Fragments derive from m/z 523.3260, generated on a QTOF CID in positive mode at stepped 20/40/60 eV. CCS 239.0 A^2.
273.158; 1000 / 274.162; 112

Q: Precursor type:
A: [2M+Na]+
Q: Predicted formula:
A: C14H22N2O2
